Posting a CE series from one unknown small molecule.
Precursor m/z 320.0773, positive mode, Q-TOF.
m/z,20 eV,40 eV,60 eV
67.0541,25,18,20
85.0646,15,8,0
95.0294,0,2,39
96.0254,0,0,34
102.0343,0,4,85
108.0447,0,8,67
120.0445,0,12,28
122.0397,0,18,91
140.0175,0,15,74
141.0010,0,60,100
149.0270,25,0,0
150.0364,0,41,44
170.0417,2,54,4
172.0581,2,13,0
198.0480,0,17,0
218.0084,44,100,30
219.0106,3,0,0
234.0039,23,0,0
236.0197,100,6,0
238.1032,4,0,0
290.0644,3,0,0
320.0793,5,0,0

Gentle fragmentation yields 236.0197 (C8H8F2NO3S+) as the main ion, while stronger fragmentation makes 141.0010 (C6H5O2S+) the main ion.
ADDUCT	[M+H]+
FORMULA	C13H15F2NO4S
SMILES	c1cc(S(=O)(=O)CC2CCCO2)ccc1NC(=O)C(F)F
